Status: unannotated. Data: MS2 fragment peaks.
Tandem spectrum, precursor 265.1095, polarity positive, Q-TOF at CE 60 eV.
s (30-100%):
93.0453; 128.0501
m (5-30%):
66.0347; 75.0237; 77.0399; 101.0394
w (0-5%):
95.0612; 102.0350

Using [M+H]+, the arithmetic 265.1095 - 1.0073 gives 264.1022 Da for M.
Formula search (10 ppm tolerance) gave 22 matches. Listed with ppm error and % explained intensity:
C12H13FN4O2 -0.1 ppm, 100%
C13H17N2O2P -2.0 ppm, 100%
C15H12N4O +4.2 ppm, 100%
Tie-break: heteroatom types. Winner C15H12N4O (+4.2 ppm, RDBE 12); runner-up C12H13FN4O2 needs more element kinds.
Peak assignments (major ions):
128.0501 C9H6N+, loss of C6H7N3O
93.0453 C5H5N2+, loss of C10H8N2O
77.0399 C6H5+, loss of C9H8N4O; phenyl
Fragment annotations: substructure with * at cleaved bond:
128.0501 *c1ccc2ccccc2n1
93.0453 *c1cnc(C)cn1
Structure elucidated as Cc1cnc(C(=O)Nc2ccc3ccccc3n2)cn1; its formula is C15H12N4O.
